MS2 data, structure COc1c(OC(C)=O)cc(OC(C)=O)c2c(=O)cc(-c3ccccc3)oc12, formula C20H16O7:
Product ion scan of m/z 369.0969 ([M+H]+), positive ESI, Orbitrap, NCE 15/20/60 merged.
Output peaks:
strong (>30%): 270.052 327.086 [C18H15O6+] 285.076 [C16H13O5+]
weak (<5%): 253.049 [C15H9O4+]
